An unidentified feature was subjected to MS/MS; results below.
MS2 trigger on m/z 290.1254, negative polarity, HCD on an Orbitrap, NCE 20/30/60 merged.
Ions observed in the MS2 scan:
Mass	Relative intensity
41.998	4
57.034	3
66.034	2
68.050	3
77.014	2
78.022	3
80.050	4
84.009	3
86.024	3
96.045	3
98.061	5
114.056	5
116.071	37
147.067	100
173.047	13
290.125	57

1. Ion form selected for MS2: [M-H]-
2. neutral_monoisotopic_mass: 291.1331
3. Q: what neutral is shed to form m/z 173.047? C5H11NO2
4. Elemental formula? C13H17N5O3
5. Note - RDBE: 8
6. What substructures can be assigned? alcohol; urea; pyridine; pyrrolidine
7. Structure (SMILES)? Cc1nc2ccc(NC(=O)N3CC(O)CC3CO)cn2n1
8. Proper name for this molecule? (2S,4S)-4-hydroxy-2-(hydroxymethyl)-N-{2-methyl-[1,2,4]triazolo[1,5-a]pyridin-6-yl}pyrrolidine-1-carboxamide
